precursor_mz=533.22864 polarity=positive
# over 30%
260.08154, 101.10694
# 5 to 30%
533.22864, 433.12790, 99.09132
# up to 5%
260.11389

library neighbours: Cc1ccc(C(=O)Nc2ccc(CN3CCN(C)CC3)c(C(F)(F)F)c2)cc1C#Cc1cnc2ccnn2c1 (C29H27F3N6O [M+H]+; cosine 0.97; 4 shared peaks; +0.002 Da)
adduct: [M+H]+
formula: C29H27F3N6O
rdbe: 18
groups: amide, tertiary amine, benzene ring, piperazine, imidazole, trifluoromethyl, alkyne
smiles: Cc1ccc(C(=O)Nc2ccc(CN3CCN(C)CC3)c(C(F)(F)F)c2)cc1C#Cc1cnc2cccnn12
name: Ponatinib
instrument: Orbitrap ID-X
collision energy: NCE 20%
